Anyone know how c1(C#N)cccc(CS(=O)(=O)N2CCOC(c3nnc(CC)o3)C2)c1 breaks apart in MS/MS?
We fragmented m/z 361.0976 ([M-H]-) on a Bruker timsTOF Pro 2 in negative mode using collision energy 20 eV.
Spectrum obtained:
97.0412 ... 0.13
116.0500 ... 0.08
139.0498 ... 0.05
180.0149 ... 0.02
221.0386 ... 1.00
238.0995 ... 0.13
293.0929 ... 0.05
361.0977 ... 0.50
